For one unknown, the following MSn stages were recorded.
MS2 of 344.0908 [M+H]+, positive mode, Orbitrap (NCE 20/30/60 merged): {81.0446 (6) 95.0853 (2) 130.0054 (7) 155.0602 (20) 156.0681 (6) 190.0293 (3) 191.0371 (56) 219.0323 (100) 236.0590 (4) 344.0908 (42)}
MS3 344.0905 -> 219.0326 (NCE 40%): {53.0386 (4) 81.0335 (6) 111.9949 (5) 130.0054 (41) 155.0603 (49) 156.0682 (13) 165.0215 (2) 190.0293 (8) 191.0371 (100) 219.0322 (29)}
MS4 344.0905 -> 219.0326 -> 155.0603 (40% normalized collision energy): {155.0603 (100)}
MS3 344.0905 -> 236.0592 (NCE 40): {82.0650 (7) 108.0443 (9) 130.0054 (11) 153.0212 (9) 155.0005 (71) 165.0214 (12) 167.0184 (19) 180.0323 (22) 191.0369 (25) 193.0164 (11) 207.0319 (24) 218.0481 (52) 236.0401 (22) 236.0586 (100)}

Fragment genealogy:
C16H15ClN5O2+ -(C5H7N3O)-> C11H8ClN2O+ -(CHClO)-> C10H7N2+
C16H15ClN5O2+ -(C5H4N2O)-> C11H11ClN3O+
State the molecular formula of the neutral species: C16H14ClN5O2. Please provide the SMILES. c1cc2nc3c(c(=O)n2cc1Cl)CN(C(=O)Cn1cccn1)CC3.
